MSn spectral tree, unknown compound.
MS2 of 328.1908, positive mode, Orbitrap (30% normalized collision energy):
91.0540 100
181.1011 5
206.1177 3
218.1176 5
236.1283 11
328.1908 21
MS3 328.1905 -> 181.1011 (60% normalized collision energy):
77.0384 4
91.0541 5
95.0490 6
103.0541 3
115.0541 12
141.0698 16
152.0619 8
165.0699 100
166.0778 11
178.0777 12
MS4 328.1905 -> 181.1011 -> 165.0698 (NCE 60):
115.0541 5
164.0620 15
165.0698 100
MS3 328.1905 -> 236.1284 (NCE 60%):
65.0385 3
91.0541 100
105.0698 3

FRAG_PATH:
C20H26NO3+ -(C7H8)-> C13H18NO3+
Adduct: [M+H]+
Formula: C20H25NO3
Smiles: OCC1CN(Cc2ccccc2)CC(COCc2ccccc2)O1
